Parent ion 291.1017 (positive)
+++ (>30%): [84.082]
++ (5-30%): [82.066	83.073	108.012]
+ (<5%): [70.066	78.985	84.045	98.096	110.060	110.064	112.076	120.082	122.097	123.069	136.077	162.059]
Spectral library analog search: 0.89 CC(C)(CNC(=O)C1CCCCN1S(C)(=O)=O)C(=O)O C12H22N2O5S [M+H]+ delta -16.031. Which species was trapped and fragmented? [M+H]+. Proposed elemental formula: C11H18N2O5S. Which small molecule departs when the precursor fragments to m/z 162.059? C5H7NO3. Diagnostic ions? 84.082 = tetrahydropyridinium (piperidine type). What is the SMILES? CS(=O)(=O)N1CCCC(C(=O)NC2(C(=O)O)CC2)C1. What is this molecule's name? 1-(1-methanesulfonylpiperidine-3-amido)cyclopropane-1-carboxylic acid. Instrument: Bruker timsTOF Pro 2. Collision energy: 60 eV.
